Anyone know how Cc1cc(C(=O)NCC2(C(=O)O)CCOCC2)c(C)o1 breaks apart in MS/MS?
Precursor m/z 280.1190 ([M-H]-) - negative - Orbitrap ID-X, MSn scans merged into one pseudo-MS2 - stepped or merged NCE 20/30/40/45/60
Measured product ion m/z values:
"#","mass","rel. int."
"1","41.9983","41"
"2","95.0501","3"
"3","123.0325","3"
"4","129.0557","6"
"5","138.0558","28"
"6","280.1190","100"
